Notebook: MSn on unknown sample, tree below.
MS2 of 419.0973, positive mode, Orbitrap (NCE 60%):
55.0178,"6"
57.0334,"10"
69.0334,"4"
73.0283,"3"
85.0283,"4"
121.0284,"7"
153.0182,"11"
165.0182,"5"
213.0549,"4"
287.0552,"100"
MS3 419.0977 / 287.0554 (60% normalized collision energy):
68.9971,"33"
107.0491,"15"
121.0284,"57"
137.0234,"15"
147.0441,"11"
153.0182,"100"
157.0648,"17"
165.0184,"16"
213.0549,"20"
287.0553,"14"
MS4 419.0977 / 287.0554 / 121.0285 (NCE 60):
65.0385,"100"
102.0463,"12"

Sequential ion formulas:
C20H19O10+, minus C5H8O4 gives C15H11O6+
Question: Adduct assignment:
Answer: [M+H]+
Question: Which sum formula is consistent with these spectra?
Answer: C20H18O10
Question: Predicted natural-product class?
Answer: Shikimates and Phenylpropanoids; Flavonoids
Question: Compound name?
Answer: Juglanin
Question: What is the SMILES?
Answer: O=c1c(OC2OC(CO)C(O)C2O)c(-c2ccc(O)cc2)oc2cc(O)cc(O)c12
